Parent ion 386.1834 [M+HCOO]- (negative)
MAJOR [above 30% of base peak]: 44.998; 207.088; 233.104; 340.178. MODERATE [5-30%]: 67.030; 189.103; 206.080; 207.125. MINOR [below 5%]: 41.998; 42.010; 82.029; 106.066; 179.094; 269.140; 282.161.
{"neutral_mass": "341.1852", "formula": "C18H23N5O2", "precursor_ion": "C19H24N5O4-", "neutral_losses": "CH2O2 (formic acid from the adduct) to 340.178", "smiles": "O=C(CN1CCN(c2ccc(C)cc2)C1=O)NCCCn1ccnc1", "instrument": "Orbitrap ID-X, MSn scans merged into one pseudo-MS2", "collision_energy": "stepped or merged NCE 15/20/40/60"}
